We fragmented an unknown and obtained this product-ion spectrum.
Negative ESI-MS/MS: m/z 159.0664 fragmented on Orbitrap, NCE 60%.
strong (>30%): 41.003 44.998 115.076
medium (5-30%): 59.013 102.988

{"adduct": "[M-H]-", "formula": "C7H12O4", "smiles": "C(=O)(O)CC(C)(C)CC(=O)O", "name": "3,3-DIMETHYLGLUTARIC ACID"}
